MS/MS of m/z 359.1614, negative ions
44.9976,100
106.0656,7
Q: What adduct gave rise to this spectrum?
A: [M+HCOO]-
Q: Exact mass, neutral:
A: 314.1630
Q: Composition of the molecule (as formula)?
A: C18H22N2O3
Q: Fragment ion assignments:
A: 106.0656 C7H8N-
Q: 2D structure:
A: COc1ccccc1C(CNC(=O)Nc1cccc(C)c1)OC
Q: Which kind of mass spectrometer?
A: Orbitrap ID-X
Q: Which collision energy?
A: 60% (normalized)
